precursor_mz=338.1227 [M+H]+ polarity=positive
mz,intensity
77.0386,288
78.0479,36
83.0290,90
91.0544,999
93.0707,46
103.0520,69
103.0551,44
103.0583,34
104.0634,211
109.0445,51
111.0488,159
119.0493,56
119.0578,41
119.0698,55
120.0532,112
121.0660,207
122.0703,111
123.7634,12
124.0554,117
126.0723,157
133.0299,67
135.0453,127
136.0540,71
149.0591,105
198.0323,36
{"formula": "C17H20FNO3S", "fragments": "136.0540 C8H7FN+; 126.0723 C7H9FN+; 124.0554 C7H7FN+; 109.0445 C7H6F+; 103.0520 C8H7+; 91.0544 C7H7+; 77.0386 C6H5+", "diagnostic_ions": "109.0445 = fluorobenzyl; 91.0544 = benzyl/tropylium; 77.0386 = phenyl", "groups": "sulfone; methoxy; aniline nitrogen; benzene ring; aryl fluoride", "name": "3-fluoro-N-[1-(4-methanesulfonyl-3-methoxyphenyl)ethyl]-4-methylaniline", "smiles": "COc1cc(C(C)Nc2ccc(C)c(F)c2)ccc1S(C)(=O)=O", "instrument": "Bruker timsTOF Pro 2", "collision_energy": "60 eV", "ccs": "198.4"}
